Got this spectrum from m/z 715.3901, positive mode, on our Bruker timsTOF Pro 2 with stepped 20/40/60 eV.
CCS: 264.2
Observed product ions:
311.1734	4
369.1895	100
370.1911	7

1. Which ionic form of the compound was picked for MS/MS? [2M+Na]+
2. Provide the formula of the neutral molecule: C18H26N4O3
3. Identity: ethyl 2-[1-(cyclohex-3-ene-1-carbonyl)piperidin-4-yl]-3-imino-2,3-dihydro-1H-pyrazole-4-carboxylate
4. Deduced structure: CCOC(=O)c1c[nH]n(C2CCN(C(=O)C3CC=CCC3)CC2)c1=N
